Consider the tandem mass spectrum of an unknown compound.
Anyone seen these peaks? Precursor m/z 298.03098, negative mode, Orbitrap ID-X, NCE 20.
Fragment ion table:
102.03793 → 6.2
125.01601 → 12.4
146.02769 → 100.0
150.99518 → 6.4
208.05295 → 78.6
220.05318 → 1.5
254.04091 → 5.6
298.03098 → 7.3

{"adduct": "[M-H]-", "neutral_mass": "299.0383", "precursor_ion": "C13H13ClNO3S-", "fragments": "254.04091 C12H13ClNOS-, 208.05295 C11H11ClNO-, 150.99518 C8H4ClO-, 146.02769 C5H8NO2S-, 125.01601 C7H6Cl-, 102.03793 C4H8NS-", "neutral_losses": "CO2 (carbon dioxide) to 254.04091", "formula": "C13H14ClNO3S", "rdbe": "7", "groups": "carboxylic acid; amide; thioether; benzene ring; aryl chloride", "smiles": "O=C(Cc1ccc(Cl)cc1)NC1(C(=O)O)CCSC1"}
